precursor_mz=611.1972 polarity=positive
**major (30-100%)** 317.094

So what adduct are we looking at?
[2M+Na]+
Neutral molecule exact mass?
294.1038
What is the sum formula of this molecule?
C14H18N2O3S
MS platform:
Bruker timsTOF Pro 2
Collision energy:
40 eV
CCS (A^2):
248.2
